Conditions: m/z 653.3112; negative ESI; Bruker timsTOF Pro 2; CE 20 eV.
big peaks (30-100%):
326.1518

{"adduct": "[2M-H]-", "formula": "C18H21N3O3", "fragments": "326.1518 C18H20N3O3-"}
